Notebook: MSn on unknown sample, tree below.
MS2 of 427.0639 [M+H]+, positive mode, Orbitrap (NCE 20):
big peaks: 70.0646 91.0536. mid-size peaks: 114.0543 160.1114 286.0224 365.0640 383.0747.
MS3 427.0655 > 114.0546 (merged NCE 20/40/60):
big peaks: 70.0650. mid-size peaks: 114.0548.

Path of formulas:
C21H20BrN2O3+ -(C16H12BrNO)-> C5H8NO2+
Formula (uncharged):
C21H19BrN2O3
Resolved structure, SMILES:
O=C(c1c[nH]c2ccc(Br)cc12)C1CCCN1C(=O)OCc1ccccc1
